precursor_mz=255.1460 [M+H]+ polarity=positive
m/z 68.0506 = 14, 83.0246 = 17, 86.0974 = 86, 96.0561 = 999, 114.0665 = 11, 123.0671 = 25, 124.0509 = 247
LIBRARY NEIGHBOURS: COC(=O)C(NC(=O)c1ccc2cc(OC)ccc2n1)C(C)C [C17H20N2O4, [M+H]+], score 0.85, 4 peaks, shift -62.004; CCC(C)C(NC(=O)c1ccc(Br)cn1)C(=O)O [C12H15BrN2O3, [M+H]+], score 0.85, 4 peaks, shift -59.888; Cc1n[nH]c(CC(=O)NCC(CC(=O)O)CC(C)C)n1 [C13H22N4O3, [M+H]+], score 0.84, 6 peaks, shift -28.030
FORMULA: C11H18N4O3
NAME: 2-[2-(3-methyl-1H-1,2,4-triazol-5-yl)acetamido]hexanoic acid
SMILES: CCCCC(NC(=O)Cc1nc(C)n[nH]1)C(=O)O
INSTRUMENT: Bruker timsTOF Pro 2
COLLISION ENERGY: 60 eV
CCS: 166.0
